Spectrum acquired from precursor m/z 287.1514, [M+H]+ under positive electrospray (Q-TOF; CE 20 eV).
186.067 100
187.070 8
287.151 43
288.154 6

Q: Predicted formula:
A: C15H18N4O2
Q: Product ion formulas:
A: 186.067 C10H8N3O+
Q: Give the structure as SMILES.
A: CC(C)N(C)C(=O)C(=O)Nc1cccc(-n2ccnc2)c1
